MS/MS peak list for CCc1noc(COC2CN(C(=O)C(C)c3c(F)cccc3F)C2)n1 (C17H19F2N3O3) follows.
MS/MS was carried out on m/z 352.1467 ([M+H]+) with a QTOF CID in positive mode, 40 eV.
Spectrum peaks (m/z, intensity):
strong (>30%): 141.0517
medium (5-30%): 81.0457 101.0392 109.0769 111.0560 121.0454
weak (<5%): 83.0615 113.0718
